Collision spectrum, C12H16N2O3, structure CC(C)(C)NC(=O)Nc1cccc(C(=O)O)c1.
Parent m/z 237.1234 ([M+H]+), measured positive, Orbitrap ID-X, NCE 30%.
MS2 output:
{"peakList": [[57.0696, 5, "C4H9+"], [94.0648, 5, "C6H8N+"], [138.0547, 5, "C7H8NO2+"], [146.0234, 19, "C8H4NO2+"], [163.0498, 100, "C8H7N2O2+"], [181.0606, 18, "C8H9N2O3+"]]}
